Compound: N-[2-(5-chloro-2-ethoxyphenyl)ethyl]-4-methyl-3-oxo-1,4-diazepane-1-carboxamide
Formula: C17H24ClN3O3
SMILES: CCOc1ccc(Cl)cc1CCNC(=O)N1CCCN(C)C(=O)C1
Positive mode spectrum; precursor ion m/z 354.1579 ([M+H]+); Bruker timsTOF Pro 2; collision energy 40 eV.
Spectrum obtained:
70.0652:61[C4H8N+] 72.0444:29[C3H6NO+] 72.0810:20[C4H10N+] 100.0763:28[C5H10NO+] 101.1077:999[C5H13N2+] 120.0572:25 127.0318:20[C7H8Cl+] 127.0870:315[C6H11N2O+] 129.1027:933[C6H13N2O+] 147.0682:23 154.0056:21 155.0266:284[C8H8ClO+] 173.0843:31 183.0570:44[C10H12ClO+] 188.1074:74
